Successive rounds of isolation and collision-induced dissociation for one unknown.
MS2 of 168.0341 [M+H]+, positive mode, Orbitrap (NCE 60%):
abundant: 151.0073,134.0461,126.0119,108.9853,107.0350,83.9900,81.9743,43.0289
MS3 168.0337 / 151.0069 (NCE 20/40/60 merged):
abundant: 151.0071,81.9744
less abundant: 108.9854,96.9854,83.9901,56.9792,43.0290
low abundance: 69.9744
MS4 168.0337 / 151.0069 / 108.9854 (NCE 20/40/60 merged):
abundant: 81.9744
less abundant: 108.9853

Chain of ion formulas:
C5H6N5S+, minus H3N gives C5H3N4S+, minus CH2N2 gives C4HN2S+
FORMULA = C5H5N5S
SMILES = c1nc2nc(N)nc(S)c2[nH]1
NAME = 6-Thioguanine
